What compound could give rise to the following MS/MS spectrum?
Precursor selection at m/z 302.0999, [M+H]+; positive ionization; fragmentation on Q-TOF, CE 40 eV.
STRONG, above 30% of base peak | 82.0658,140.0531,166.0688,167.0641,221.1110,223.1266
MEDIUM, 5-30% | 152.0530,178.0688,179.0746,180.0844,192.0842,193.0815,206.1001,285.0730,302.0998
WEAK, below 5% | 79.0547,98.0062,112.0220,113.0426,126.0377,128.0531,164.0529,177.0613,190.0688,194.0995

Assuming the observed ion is [M+H]+, M is 302.0999 - 1.0073 = 301.0926 Da.
Formula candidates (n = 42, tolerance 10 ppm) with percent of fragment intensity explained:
C10H13F2N7S +1.7 ppm, 68%
C7H14F3N7OS -2.1 ppm, 64%
C12H19N3O2S2 +2.5 ppm, 87%
Flag: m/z 221.1110 has no C10H13F2N7S-derived formula; C12H19N3O2S2 gives C12H17N2S+.
Formula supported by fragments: C12H19N3O2S2, +2.5 ppm, RDBE 5.
Can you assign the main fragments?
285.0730 C12H17N2O2S2+, loss of ammonia (H3N)
223.1266 C12H19N2S+, loss of HNO2S
221.1110 C12H17N2S+, loss of H3NO2S
206.1001 C12H16NS+, loss of H4N2O2S
192.0842 C11H14NS+, loss of CH6N2O2S
167.0641 C8H11N2S+, loss of C4H9NO2S
166.0688 C9H12NS+, loss of C3H8N2O2S
140.0531 C7H10NS+, loss of C5H10N2O2S
82.0658 C5H8N+, loss of C7H12N2O2S2
Each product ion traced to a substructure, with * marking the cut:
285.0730 *S(=O)(=O)N1CCC(c2nc3c(s2)CCCC3)CC1
223.1266 *N1CCC(c2nc3c(s2)CCCC3)CC1
221.1110 *N1CCC(c2nc3c(s2)CCCC3)CC1
206.1001 *CCC(CC*)c1nc2c(s1)CCCC2
The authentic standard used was 4-(4,5,6,7-tetrahydro-1,3-benzothiazol-2-yl)piperidine-1-sulfonamide, C12H19N3O2S2, SMILES NS(=O)(=O)N1CCC(c2nc3c(s2)CCCC3)CC1.
